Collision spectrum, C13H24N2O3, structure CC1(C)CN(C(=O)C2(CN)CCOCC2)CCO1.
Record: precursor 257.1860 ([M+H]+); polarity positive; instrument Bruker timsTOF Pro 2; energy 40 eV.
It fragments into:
HIGH, above 30% of base peak	116.107 [C6H14NO+]
MID, 5-30%	85.065 [C5H9O+] / 97.065 [C6H9O+] / 98.097 [C6H12N+]
LOW, below 5%	79.054 [C6H7+] / 81.070 [C6H9+] / 128.107 [C7H14NO+]
Collision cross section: 161.4
